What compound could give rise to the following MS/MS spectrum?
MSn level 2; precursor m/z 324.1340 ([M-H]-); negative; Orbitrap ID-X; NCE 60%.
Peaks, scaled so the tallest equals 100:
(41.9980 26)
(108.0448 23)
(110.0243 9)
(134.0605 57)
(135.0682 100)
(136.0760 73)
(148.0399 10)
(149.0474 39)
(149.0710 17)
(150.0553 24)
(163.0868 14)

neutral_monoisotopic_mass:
325.1426
Which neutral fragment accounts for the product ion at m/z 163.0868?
C9H7NO2
Substructure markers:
41.9980 = cyanate
What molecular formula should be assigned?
C18H19N3O3
Functional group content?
amide, ketone, benzene ring
Canonical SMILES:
CC(=O)c1ccc(NC(=O)Cn2nc3c(cc2=O)CCCC3)cc1
